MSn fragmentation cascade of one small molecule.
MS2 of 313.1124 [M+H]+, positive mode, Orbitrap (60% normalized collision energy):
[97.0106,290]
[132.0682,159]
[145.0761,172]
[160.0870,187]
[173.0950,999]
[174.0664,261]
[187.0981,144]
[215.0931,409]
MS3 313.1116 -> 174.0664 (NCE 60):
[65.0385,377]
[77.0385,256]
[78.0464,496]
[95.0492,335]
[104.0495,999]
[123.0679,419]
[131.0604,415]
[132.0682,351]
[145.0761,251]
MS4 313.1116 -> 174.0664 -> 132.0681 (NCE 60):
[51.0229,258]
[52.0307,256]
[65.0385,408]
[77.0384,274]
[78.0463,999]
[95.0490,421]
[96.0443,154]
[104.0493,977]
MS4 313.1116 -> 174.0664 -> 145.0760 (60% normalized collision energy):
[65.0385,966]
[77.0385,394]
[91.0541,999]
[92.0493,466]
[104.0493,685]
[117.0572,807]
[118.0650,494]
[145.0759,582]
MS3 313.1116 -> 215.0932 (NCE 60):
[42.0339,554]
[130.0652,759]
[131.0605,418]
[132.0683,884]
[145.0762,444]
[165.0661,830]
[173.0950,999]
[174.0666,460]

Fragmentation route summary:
C16H17N4OS+ -(C5H6S)-> C11H11N4O+
{"formula": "C16H16N4OS", "smiles": "Cn1cc(-c2cc(CNC(=O)Cc3cccs3)ccn2)cn1"}
